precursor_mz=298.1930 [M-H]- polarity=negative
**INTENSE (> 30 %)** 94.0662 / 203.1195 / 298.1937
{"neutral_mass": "299.1998", "formula": "C18H25N3O", "fragments": "203.1195 C12H15N2O-, 94.0662 C6H8N-", "smiles": "CC1CC(C#N)(C(=O)NCC(Nc2ccccc2)C(C)C)C1", "instrument": "Bruker timsTOF Pro 2", "collision_energy": "20 eV", "ccs": "178.6"}
